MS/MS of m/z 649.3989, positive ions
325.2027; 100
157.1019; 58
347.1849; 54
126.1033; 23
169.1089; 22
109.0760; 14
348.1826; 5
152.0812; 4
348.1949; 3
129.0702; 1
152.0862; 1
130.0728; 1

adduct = [2M+H]+
neutral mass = 324.1950
formula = C19H24N4O
groups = urea; benzene ring; pyrazole
smiles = Cn1nccc1CCNC(=O)NC1CC2CCCc3cccc1c32
instrument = Bruker timsTOF Pro 2
collision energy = stepped 20/40/60 eV
ccs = 249.0
